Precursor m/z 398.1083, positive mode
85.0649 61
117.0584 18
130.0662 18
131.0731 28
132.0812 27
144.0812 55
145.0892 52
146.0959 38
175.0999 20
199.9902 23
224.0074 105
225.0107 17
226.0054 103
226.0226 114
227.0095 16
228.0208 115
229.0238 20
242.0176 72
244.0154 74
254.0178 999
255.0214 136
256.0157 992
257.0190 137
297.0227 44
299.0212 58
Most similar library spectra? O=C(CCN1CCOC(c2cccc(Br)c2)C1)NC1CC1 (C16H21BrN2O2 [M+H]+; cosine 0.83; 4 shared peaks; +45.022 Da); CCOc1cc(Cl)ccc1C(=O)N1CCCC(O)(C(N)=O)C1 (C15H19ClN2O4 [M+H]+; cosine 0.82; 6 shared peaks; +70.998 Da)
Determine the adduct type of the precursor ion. [M+H]+
Determine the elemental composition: C17H24BrN3O3
Formula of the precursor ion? C17H25BrN3O3+
Enter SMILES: COC1(C)CC1NC(=O)NCc1ccc(Br)cc1N1CCOCC1
Molecule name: rac-1-{[4-bromo-2-(morpholin-4-yl)phenyl]methyl}-3-[(1R,2S)-2-methoxy-2-methylcyclopropyl]urea
Instrument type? Bruker timsTOF Pro 2
Collision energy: 40 eV
CCS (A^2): 186.8
